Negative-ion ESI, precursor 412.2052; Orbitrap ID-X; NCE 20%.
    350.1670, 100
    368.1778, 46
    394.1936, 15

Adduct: [M-H]-
Neutral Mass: 413.2122
Formula: C21H28BN3O5
Fragments: 394.1936 C21H25BN3O4-; 368.1778 C19H23BN3O4-; 350.1670 C19H21BN3O3-
Class: Organic acids and derivatives > Carboxylic acids and derivatives > Amino acids, peptides, and analogues
Name: Delanzomib
Smiles: OB(O)C(CC(C)C)NC(=O)C(NC(=O)c1cccc(-c2ccccc2)n1)C(C)O
